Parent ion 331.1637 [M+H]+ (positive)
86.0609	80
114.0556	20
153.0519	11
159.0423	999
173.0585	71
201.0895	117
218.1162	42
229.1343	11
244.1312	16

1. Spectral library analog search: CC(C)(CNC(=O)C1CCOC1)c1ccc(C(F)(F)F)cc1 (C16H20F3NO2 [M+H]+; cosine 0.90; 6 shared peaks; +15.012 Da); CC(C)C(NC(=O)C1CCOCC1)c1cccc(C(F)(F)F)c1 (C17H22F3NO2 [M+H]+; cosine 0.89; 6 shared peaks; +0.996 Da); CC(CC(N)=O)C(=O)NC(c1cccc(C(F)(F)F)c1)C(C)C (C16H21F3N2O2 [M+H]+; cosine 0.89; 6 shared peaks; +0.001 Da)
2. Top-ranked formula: C16H21F3N2O2
3. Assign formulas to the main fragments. 218.1162 C11H15F3N+, 201.0895 C11H12F3+, 86.0609 C4H8NO+
4. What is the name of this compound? 2-acetamido-N-{2-methyl-2-[3-(trifluoromethyl)phenyl]propyl}propanamide
5. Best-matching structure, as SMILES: CC(=O)NC(C)C(=O)NCC(C)(C)c1cccc(C(F)(F)F)c1
6. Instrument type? Bruker timsTOF Pro 2
7. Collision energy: 40 eV
8. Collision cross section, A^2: 169.6
